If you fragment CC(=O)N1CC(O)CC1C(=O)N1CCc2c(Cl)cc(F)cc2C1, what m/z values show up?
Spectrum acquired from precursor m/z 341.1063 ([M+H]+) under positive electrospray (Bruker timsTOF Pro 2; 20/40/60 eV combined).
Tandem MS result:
Weak (<5%) | 68.0500
Strong (>30%) | 86.0605 / 128.0712 / 156.0662
Collision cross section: 177.1
